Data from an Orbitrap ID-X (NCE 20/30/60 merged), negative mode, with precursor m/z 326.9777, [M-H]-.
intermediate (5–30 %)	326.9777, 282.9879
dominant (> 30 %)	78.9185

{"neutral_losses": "CO2 (carbon dioxide) to 282.9879", "formula": "C15H9BrN2O2", "smiles": "c1(C(=O)O)cc(-c2ccccn2)nc2ccc(Br)cc12"}
